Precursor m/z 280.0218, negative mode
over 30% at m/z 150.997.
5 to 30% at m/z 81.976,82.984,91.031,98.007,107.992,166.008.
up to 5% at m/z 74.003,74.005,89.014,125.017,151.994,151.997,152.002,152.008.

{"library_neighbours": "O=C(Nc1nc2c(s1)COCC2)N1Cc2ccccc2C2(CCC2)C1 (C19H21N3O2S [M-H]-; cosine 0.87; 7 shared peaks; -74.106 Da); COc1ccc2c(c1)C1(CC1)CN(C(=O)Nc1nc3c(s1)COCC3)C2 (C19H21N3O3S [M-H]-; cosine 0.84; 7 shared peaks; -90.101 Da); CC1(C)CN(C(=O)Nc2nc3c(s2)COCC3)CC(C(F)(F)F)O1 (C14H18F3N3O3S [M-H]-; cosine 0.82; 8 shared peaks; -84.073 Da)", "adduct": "[M-H]-", "neutral_mass": "281.0293", "candidate_formulas": "C8H7ClF3N5O (-0.2 ppm), C11H11N3O2S2 (-0.7 ppm), C19H7NS (-3.0 ppm), C7H11ClF3NO5 (+4.6 ppm), C9H2F3N7O (+6.3 ppm); 50 CHNOPSFCl formulas within 10 ppm", "formula": "C11H11N3O2S2", "precursor_ion": "C11H10N3O2S2-", "fragments": "150.997 C6H3N2OS-; 98.007 C4H4NS-; 82.984 C3HNS-", "smiles": "Cc1ncc(C(=O)Nc2nc3c(s2)COCC3)s1", "instrument": "Bruker timsTOF Pro 2", "collision_energy": "60 eV", "ccs": "164.6"}
